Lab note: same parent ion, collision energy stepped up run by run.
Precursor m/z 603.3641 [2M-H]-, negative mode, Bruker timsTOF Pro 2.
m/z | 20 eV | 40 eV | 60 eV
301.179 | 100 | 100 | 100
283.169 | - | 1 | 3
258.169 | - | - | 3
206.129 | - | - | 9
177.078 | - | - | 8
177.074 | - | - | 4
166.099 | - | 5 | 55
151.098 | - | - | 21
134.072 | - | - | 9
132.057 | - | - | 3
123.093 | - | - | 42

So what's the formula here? C15H22N6O
Connectivity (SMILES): Cc1nnc2n1CC(NC(=O)c1cc(CC(C)C)n[nH]1)CC2
Library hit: N-{3-methyl-5H,6H,7H,8H-[1,2,4]triazolo[4,3-a]pyridin-6-yl}-3-(2-methylpropyl)-1H-pyrazole-5-carboxamide
